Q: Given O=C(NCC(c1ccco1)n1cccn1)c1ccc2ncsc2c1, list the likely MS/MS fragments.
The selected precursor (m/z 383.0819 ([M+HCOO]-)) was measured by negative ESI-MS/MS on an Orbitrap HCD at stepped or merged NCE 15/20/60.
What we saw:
Strong [above 30% of base peak]: 44.998 / 67.030 / 337.076
